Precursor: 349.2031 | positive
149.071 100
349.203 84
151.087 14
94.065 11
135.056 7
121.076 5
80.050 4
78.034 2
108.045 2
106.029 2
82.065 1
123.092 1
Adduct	[M+H]+
Formula	C21H24N4O
Groups	amide, benzene ring, pyridine, indole, piperidine
Name	5-[4-(1H-indol-2-yl)piperidine-1-carbonyl]-N,N-dimethylpyridin-2-amine
Smiles	C1CN(C(=O)c2ccc(N(C)C)nc2)CCC1c1cc2ccccc2[nH]1
Instrument	Bruker timsTOF Pro 2
Collision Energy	stepped 20/40/60 eV
Ccs	177.8
